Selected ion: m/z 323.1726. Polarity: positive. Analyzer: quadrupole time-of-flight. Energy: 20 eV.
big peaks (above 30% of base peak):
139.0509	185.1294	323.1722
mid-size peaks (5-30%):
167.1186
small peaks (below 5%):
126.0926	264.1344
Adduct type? [M+H]+
So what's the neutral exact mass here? 322.1641
Which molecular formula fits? C15H22N4O4
Assign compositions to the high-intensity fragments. 185.1294 C9H17N2O2+, 167.1186 C9H15N2O+, 139.0509 C6H7N2O2+, 126.0926 C7H12NO+
Structure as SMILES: CNC(=O)C12CCOCC1CN(C(=O)CCc1nc(C)no1)C2
